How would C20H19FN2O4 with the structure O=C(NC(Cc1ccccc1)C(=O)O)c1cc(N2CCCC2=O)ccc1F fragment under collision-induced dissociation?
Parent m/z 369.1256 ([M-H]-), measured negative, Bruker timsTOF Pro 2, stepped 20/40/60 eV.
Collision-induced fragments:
91.055:3  116.050:5  130.066:2  146.061:4  158.061:83  160.076:2  178.067:100  213.067:2  214.074:17  289.111:3  305.129:21  325.135:11  369.125:91
Ion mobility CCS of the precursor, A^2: 260.6
